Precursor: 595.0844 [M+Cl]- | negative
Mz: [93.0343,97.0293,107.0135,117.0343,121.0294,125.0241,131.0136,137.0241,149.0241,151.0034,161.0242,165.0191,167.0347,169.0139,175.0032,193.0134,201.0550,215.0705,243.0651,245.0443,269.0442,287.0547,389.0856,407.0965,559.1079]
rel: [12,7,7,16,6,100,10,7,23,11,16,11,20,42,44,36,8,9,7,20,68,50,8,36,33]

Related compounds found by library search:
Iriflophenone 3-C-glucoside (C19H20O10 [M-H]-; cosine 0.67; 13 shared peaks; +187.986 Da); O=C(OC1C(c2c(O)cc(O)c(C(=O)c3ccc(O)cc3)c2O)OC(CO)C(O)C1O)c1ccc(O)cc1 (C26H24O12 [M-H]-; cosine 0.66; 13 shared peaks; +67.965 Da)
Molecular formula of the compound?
C26H24O14
Determine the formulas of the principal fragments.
559.1079 C26H23O14-; 193.0134 C9H5O5-; 175.0032 C9H3O4-; 169.0139 C7H5O5-; 167.0347 C8H7O4-; 161.0242 C9H5O3-; 149.0241 C8H5O3-; 125.0241 C6H5O3-
What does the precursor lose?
ClH (hydrogen chloride) to 559.1079
Notable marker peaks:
169.0139 = gallate
What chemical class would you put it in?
Organooxygen compounds / Carbohydrates and carbohydrate conjugates
Proposed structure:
C(O)C1OC(c2c(O)cc(O)c(C(=O)c3ccc(O)cc3)c2O)C(OC(=O)c2cc(O)c(O)c(O)c2)C(O)C1O
Instrument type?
Orbitrap ID-X
Energy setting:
merged NCE 15/20/60
